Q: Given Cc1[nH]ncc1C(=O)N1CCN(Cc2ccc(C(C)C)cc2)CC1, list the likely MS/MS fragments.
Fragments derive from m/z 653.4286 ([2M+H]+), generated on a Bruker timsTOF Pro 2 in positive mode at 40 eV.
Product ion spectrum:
strong (>30%): 327.2177 [C19H27N4O+] 133.1017 [C10H13+]
weak (<5%): 219.1847 [C14H23N2+] 215.1541 [C14H19N2+] 195.1263 152.0794
